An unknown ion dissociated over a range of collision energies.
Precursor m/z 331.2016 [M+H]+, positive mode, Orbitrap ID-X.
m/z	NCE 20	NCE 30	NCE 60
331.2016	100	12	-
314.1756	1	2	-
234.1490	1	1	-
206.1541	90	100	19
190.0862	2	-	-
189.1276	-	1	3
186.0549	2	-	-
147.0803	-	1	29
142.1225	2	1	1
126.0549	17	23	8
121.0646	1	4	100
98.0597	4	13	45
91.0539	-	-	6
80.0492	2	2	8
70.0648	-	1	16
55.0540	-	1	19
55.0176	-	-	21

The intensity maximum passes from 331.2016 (C19H27N2O3+) at low energy to 121.0646 (C8H9O+) at high energy.
Key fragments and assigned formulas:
206.1541 C13H20NO+, 147.0803 C10H11O+, 126.0549 C6H8NO2+, 121.0646 C8H9O+, 98.0597 C5H8NO+, 70.0648 C4H8N+, 55.0540 C4H7+, 55.0176 C3H3O+
Write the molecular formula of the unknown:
C19H26N2O3
Compound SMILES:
COc1ccc(CC2CCCN(C(=O)C3CCNC(=O)C3)C2)cc1
